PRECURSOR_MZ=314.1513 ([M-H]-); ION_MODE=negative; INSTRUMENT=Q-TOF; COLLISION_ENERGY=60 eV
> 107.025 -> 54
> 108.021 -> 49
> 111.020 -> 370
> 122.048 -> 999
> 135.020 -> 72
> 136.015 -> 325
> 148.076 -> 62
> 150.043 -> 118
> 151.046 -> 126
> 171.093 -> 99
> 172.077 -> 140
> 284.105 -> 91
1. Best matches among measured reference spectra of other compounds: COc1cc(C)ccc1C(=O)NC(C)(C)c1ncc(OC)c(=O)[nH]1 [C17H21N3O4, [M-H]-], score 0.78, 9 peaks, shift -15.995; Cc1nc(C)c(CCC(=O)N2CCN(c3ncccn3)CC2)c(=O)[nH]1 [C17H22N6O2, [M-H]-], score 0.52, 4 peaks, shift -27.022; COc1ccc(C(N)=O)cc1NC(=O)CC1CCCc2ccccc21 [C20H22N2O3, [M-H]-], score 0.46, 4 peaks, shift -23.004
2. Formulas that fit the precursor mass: C9H23ClFN7O2 (0.0 ppm), C17H21N3O3 (+0.9 ppm), C10H18FN9O2 (+5.8 ppm), C11H23F2N3O5 (-6.3 ppm), C17H24ClF2N (+6.5 ppm); 34 CHNOPSFCl formulas within 10 ppm
3. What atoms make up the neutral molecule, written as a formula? C17H21N3O3
4. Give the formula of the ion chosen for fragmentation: C17H20N3O3-
5. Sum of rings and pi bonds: 9
6. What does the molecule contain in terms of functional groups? amide, methoxy, benzene ring, pyrimidine
7. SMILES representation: C(=O)(NC(C)(C)c1ncc(OC)c(=O)[nH]1)c1cc(C)cc(C)c1
8. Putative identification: N-[2-(5-methoxy-6-oxo-1,6-dihydropyrimidin-2-yl)propan-2-yl]-3,5-dimethylbenzamide
